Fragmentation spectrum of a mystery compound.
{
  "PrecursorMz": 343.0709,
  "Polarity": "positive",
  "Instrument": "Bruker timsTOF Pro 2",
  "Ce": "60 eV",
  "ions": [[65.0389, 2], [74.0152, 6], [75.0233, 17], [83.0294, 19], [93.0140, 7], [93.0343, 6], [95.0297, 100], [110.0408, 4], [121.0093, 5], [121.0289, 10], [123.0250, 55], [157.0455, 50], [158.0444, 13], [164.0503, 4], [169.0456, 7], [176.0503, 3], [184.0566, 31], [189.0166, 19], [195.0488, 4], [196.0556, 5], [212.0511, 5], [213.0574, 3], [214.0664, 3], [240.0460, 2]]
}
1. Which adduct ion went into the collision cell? [M+H]+
2. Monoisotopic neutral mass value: 342.0628
3. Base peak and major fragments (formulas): 121.0289 C7H5O2+; 95.0297 C6H4F+; 75.0233 C6H3+
4. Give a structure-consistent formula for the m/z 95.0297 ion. C6H4F+
5. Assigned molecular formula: C15H10F4N2O3
6. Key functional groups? amide, benzene ring, trifluoromethyl, aryl fluoride
7. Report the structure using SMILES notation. NC(=O)c1cc(NC(=O)c2ccccc2OC(F)(F)F)ccc1F
